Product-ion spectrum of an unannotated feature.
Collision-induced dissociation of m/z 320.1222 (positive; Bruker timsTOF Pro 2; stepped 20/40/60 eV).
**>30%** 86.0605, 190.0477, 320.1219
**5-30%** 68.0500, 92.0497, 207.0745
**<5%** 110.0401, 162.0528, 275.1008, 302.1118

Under [M+H]+, neutral M equals 320.1222 - 1.0073 = 319.1149 Da.
Of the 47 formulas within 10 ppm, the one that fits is C13H16F3N3O3 (+1.7 ppm, RDBE 6).
Assigned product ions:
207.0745 C8H10F3N2O+, loss of C5H7NO2
190.0477 C8H7F3NO+, loss of C5H10N2O2
92.0497 C6H6N+, loss of C7H11F3N2O3
86.0605 C4H8NO+, loss of C9H9F3N2O2
68.0500 C4H6N+, loss of C9H11F3N2O3
Bond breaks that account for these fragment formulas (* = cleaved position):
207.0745 *NCc1cccnc1OCC(F)(F)F
190.0477 *Cc1cccnc1OCC(F)(F)F
92.0497 *Cc1cccnc1*
86.0605 *C1CC(O)CN1
So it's O=C(NCc1cccnc1OCC(F)(F)F)C1CC(O)CN1, which fits C13H16F3N3O3.
